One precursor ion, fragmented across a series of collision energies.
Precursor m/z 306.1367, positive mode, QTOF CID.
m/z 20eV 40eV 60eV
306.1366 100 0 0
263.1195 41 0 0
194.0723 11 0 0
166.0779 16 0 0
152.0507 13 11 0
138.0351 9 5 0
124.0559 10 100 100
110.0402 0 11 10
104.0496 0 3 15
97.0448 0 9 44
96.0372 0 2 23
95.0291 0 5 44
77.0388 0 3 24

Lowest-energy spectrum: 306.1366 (C14H17FN5O2+) on top. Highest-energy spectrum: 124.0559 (C7H7FN+) on top.
- Which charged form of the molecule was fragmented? [M+H]+
- Main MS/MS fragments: 152.0507 C8H7FNO+; 124.0559 C7H7FN+; 110.0402 C6H5FN+; 104.0496 C7H6N+; 97.0448 C6H6F+; 96.0372 C6H5F+; 95.0291 C6H4F+; 77.0388 C6H5+
- Deduce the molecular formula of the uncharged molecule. C14H16FN5O2
- Putative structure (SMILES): O=C(Cn1nnnc1C1CCOCC1)Nc1cccc(F)c1
